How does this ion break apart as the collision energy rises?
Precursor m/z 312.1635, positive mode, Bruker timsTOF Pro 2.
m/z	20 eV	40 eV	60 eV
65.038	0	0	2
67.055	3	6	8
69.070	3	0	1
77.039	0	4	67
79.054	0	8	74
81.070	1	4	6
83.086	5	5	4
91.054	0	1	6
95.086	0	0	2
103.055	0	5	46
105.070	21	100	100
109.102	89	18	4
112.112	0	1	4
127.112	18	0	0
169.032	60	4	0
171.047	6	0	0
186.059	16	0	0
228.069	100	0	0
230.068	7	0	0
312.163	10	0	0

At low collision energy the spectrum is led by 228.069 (C10H14NO3S+); at high energy, 105.070 (C8H9+) takes over.
Ion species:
[M+H-H2O]+
Which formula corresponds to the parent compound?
C16H27NO4S
Proposed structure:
Cc1ccc(C)c(S(=O)(=O)NC(CO)CC(O)C(C)(C)C)c1
